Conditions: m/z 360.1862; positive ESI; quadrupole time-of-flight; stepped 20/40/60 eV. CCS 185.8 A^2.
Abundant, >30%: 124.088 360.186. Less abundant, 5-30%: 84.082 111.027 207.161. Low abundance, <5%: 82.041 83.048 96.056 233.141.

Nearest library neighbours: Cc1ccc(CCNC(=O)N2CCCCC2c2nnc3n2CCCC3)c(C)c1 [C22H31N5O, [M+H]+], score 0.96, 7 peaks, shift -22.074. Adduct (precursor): [M+H]+. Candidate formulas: C18H25N5OS (+2.6 ppm), C10H21F4N9O (-4.4 ppm), C17H29NO5S (+6.3 ppm), C19H26N3O2P (+7.4 ppm), C18H22FN5O2 (+8.8 ppm); 48 CHNOPSFCl formulas within 10 ppm. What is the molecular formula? C18H25N5OS. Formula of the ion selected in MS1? C18H26N5OS+. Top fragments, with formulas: 207.161 C11H19N4+; 124.088 C6H10N3+; 84.082 C5H10N+. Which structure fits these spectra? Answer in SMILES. Cc1csc(CNC(=O)N2CCCCC2c2nnc3n2CCCC3)c1. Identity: N-[(4-methylthiophen-2-yl)methyl]-2-{5H,6H,7H,8H-[1,2,4]triazolo[4,3-a]pyridin-3-yl}piperidine-1-carboxamide.
